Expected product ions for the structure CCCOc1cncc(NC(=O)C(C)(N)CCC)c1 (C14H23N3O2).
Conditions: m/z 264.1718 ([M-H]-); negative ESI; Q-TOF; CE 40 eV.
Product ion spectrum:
MAJOR:
108.0334 [C5H4N2O-],135.0199 [C6H3N2O2-]
MODERATE:
151.0876 [C8H11N2O-]
MINOR:
92.0142 [C5H2NO-]
